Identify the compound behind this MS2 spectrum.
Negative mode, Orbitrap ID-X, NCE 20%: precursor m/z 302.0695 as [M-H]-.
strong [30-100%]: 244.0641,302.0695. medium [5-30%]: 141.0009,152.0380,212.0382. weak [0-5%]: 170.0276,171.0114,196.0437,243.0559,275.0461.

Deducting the [M-H]- adduct from the precursor gives 302.0695 + 1.0073 = 303.0768 Da.
There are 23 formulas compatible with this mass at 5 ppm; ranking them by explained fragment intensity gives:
C12H17NO6S -2.9 ppm, 100%
C13H10FN5O3 0.0 ppm, 96%
C10H11F2N5O4 -3.7 ppm, 96%
C14H14N3O3P -1.7 ppm, 95%
C7H18ClN5O4S -0.1 ppm, 92%
m/z 141.0009 -> C6H5O2S- (from C12H17NO6S); no match within C13H10FN5O3.
The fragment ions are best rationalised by C12H17NO6S (delta -2.9 ppm, RDBE 5).
Explained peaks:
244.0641 C10H14NO4S-, loss of C2H2O2
212.0382 C9H10NO3S-, loss of C3H6O3
171.0114 C7H7O3S-, loss of C5H9NO3
152.0380 C4H10NO3S-, loss of C8H6O3
141.0009 C6H5O2S-, loss of C6H11NO4
Portions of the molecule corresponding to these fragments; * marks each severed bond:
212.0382 *CN(C)S(=O)(=O)c1ccc(*)cc1OC
171.0114 *c1ccc(S(*)(=O)=O)c(OC)c1
152.0380 *S(=O)(=O)N(C)CCOC
Verdict: COCCN(C)S(=O)(=O)c1ccc(C(=O)O)cc1OC (formula C12H17NO6S).
